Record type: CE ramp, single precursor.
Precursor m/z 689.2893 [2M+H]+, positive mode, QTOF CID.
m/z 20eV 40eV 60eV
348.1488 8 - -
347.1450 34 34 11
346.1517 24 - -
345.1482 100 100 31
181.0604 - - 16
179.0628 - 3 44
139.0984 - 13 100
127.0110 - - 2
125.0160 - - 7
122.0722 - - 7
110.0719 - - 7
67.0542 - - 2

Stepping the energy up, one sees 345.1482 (C18H22ClN4O+) lose its lead to 139.0984 (C6H11N4+).
FRAGMENTS: 345.1482 C18H22ClN4O+; 179.0628 C11H12Cl+; 139.0984 C6H11N4+
FORMULA: C18H21ClN4O
SMILES: O=C(NCc1nncn1C1CC1)C1(c2cccc(Cl)c2)CCCC1
NAME: 1-(3-chlorophenyl)-N-[(4-cyclopropyl-4H-1,2,4-triazol-3-yl)methyl]cyclopentane-1-carboxamide
